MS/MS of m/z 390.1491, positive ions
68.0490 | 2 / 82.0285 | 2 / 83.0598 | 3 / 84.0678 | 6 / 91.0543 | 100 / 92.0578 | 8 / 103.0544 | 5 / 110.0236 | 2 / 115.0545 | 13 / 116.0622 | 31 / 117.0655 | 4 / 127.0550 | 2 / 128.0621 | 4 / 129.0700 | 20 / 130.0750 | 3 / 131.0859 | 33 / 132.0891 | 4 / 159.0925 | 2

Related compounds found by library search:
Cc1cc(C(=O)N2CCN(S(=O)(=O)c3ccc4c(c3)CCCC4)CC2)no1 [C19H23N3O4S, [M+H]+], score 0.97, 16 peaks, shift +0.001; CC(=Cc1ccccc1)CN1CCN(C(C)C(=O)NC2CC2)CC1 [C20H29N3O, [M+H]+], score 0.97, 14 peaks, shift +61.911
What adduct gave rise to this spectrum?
[M+H]+
From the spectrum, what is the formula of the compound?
C19H23N3O4S
Major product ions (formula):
131.0859 C10H11+; 129.0700 C10H9+; 116.0622 C9H8+; 115.0545 C9H7+; 103.0544 C8H7+; 91.0543 C7H7+; 84.0678 C4H8N2+
Tentative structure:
Cc1cc(C(=O)N2CCN(S(=O)(=O)c3ccc4c(c3)CCCC4)CC2)on1
MS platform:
Bruker timsTOF Pro 2
CE:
60 eV
CCS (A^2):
195.3
